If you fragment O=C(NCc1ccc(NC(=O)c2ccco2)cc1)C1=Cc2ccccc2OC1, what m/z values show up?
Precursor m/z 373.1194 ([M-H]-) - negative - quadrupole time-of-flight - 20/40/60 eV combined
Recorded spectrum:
ion at 103.0558, 10
ion at 131.0508, 62
ion at 174.0563, 100
ion at 373.1209, 20
Collision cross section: 206.1
